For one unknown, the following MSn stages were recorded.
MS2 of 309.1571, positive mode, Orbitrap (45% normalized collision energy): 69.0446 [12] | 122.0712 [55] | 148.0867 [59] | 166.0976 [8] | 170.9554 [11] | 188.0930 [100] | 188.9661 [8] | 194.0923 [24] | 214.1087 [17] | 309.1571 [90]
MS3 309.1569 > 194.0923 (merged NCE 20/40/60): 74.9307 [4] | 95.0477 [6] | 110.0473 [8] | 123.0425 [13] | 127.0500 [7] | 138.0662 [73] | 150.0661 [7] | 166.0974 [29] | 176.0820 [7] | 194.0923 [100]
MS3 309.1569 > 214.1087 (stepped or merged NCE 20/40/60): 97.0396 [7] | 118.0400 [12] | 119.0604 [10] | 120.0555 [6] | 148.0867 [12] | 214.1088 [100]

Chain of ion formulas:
C15H17N8+ -(C4H5N3)-> C11H12N5+
Question: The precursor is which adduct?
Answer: [M+H]+
Question: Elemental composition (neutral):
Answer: C15H16N8
Question: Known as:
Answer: 4-(1H-imidazol-1-yl)-6-[4-(pyrimidin-2-yl)piperazin-1-yl]pyrimidine
Question: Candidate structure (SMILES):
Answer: c1cnc(N2CCN(c3cc(-n4ccnc4)ncn3)CC2)nc1
